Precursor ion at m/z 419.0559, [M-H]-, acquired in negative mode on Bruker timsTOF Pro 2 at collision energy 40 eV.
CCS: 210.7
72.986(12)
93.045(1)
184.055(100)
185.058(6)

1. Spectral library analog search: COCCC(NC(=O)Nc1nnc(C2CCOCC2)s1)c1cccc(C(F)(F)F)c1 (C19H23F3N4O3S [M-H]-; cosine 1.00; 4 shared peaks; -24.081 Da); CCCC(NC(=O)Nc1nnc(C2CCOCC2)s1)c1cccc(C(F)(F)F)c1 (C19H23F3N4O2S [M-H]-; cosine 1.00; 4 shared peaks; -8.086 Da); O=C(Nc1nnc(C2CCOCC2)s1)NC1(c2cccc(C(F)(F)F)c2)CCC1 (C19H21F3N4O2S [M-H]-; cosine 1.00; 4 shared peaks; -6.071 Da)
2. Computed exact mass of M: 420.0635
3. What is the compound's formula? C16H16ClF3N4O2S
4. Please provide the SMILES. O=C(NCc1ccc(Cl)c(C(F)(F)F)c1)Nc1nnc(C2CCOCC2)s1
5. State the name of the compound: 1-{[4-chloro-3-(trifluoromethyl)phenyl]methyl}-3-[5-(oxan-4-yl)-1,3,4-thiadiazol-2-yl]urea
